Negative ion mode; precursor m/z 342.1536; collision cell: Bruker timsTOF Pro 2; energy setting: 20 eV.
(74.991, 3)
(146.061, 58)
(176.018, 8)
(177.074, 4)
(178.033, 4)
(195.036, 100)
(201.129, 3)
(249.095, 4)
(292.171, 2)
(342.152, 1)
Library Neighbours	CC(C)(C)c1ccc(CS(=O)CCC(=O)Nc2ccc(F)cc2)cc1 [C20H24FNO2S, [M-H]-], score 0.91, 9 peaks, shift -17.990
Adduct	[M-H]-
Candidate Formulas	C20H25NO2S (+0.8 ppm), C12H29N3O4S2 (+2.7 ppm), C10H26FN7OS2 (-4.5 ppm), C16H25NO7 (-6.5 ppm), C17H29NO2S2 (-9.0 ppm); 46 CHNOPSFCl formulas within 10 ppm
Formula	C20H25NO2S
Fragments	249.095 C14H17O2S-, 195.036 C9H9NO2S-, 178.033 C9H8NOS-, 176.018 C9H6NOS-, 146.061 C9H8NO-
Smiles	CC(C)(C)c1ccc(CS(=O)CCC(=O)Nc2ccccc2)cc1
